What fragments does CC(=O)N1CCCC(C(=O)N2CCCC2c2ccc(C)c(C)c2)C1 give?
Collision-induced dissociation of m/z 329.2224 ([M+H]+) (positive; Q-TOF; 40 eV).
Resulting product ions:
30-100%:
159.117 [C12H15+] / 112.076 [C6H10NO+] / 84.081 [C5H10N+]
5-30%:
154.087 [C8H12NO2+] / 144.094 [C11H12+] / 131.086 [C10H11+] / 126.092 [C7H12NO+]
0-5%:
176.143 [C12H18N+] / 129.071 [C10H9+] / 119.086 [C9H11+] / 105.071 [C8H9+]
CCS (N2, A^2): 179.0
